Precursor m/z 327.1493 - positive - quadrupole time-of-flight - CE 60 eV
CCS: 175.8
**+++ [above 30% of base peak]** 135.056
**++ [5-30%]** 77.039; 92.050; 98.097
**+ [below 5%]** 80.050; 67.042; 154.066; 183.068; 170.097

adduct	[M+H]+
formula	C14H22N4O3S
smiles	CS(=O)(=O)NCC1CCN(C(=O)c2n[nH]c3c2CCC3)CC1
